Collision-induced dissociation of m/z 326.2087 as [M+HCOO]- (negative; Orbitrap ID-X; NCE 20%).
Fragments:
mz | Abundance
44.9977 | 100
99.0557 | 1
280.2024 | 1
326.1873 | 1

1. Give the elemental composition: C15H27N3O2
2. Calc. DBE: 4
3. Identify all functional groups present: lactam, urea
4. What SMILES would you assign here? CCCC1CCCCC1CNC(=O)N1CC(=O)N(C)C1
